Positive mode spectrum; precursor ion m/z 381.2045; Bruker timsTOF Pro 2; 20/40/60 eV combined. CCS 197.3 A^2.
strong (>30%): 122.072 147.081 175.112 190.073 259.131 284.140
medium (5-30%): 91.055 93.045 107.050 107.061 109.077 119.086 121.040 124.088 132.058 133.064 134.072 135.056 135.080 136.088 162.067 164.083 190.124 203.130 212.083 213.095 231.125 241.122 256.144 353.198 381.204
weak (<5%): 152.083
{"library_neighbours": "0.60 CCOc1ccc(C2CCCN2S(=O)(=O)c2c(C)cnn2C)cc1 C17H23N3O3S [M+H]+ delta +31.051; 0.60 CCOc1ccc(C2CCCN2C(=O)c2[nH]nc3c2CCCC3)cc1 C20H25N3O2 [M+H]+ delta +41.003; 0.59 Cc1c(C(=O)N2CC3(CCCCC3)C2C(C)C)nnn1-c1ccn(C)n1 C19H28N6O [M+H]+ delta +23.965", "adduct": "[M+H]+", "neutral_mass": "380.1961", "formula": "C20H24N6O2", "fragments": "284.140 C16H18N3O2+; 259.131 C12H15N6O+; 147.081 C10H11O+", "smiles": "c1(OCC)ccc(C2CCCN2C(=O)c2nnn(-c3ccn(C)n3)c2C)cc1", "name": "4-[2-(4-ethoxyphenyl)pyrrolidine-1-carbonyl]-5-methyl-1-(1-methyl-1H-pyrazol-3-yl)-1H-1,2,3-triazole"}
